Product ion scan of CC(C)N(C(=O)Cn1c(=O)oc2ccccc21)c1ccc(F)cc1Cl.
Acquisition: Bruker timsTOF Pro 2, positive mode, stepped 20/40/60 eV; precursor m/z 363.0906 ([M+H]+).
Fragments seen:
strong (>30%): 148.0399 77.0388
medium (5-30%): 176.0350 321.0449 104.0498 363.0921
Collision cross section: 174.7
